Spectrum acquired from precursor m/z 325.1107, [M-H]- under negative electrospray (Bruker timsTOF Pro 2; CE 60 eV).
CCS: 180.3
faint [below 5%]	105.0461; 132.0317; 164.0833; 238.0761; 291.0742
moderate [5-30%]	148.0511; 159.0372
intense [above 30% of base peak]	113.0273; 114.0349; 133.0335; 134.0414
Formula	C17H15FN4O2
Groups	amide, benzene ring, indole, pyrimidine, aryl fluoride
Smiles	Cn1cnc2c(c1=O)CCN(C(=O)c1cc3c(F)cccc3[nH]1)C2
